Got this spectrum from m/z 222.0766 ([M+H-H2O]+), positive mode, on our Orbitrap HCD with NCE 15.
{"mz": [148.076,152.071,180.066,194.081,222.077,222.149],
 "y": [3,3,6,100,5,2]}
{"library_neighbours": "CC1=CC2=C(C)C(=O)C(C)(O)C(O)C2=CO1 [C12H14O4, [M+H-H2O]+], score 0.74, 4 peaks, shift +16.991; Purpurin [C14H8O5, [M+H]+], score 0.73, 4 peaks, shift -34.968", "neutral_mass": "239.0794", "formula": "C11H13NO5", "class": "Carbonyl compounds", "smiles": "CC(=O)c1[nH]cc(CCC(=O)O)c1CC(=O)O"}
